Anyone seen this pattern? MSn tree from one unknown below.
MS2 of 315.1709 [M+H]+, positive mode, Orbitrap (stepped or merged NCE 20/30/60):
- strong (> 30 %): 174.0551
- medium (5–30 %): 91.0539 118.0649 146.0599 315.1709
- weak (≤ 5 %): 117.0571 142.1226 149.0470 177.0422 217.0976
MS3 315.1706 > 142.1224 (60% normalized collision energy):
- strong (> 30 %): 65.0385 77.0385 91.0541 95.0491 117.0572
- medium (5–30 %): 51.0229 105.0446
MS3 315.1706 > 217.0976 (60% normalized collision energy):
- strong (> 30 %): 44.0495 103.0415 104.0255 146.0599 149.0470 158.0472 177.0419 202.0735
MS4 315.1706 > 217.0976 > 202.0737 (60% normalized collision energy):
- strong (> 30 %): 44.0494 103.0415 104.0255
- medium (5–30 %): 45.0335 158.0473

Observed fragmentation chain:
C18H23N2O3+ -(C10H7NO2)-> C8H16NO+
C18H23N2O3+ -(C6H10O)-> C12H13N2O2+ -(CH3)-> C11H10N2O2+
- What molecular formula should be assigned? C18H22N2O3
- Annotation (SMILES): COc1c(C(=O)N2CCOCC2CC2CC2)[nH]c2ccccc12
